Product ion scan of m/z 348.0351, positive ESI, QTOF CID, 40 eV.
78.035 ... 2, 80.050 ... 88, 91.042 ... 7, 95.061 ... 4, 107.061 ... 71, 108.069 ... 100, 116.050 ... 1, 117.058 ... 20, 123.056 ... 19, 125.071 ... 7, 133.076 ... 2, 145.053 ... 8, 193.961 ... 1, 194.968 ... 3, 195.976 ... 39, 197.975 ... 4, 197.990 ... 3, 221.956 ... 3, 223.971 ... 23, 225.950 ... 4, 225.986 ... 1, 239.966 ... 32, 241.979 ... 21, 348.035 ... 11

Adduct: [M+H]+. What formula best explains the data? C15H14BrN3O2. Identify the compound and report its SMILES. O=C(Nc1cc(CO)ccn1)c1cc(Br)cnc1C1CC1.
